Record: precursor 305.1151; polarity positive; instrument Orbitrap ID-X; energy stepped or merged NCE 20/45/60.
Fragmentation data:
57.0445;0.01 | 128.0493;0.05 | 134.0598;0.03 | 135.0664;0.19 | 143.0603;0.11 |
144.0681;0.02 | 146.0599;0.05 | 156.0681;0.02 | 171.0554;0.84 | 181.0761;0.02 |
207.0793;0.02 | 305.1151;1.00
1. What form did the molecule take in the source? [M+H]+
2. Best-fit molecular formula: C16H12N6O
3. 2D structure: Cc1nnc2ccc(C(=O)Nc3cccc4ncccc34)nn12
